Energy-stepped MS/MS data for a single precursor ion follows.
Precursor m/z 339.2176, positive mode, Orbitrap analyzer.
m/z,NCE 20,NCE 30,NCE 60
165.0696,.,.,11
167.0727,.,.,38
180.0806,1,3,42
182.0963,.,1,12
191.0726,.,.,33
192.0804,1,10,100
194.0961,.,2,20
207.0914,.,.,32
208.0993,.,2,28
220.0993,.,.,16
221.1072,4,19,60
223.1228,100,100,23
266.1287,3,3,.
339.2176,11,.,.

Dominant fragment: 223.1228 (C15H15N2+) at low energy, 192.0804 (C14H10N+) at high energy.
1. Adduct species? [M+H]+
2. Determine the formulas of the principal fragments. 223.1228 C15H15N2+; 221.1072 C15H13N2+; 220.0993 C15H12N2+; 208.0993 C14H12N2+; 207.0914 C14H11N2+; 194.0961 C14H12N+; 192.0804 C14H10N+; 191.0726 C14H9N+
3. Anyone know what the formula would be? C20H26N4O
4. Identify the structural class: Indoloquinolines
5. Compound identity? Lisuride
6. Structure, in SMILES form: CCN(CC)C(=O)NC1C=C2c3cccc4[nH]cc(c34)CC2N(C)C1
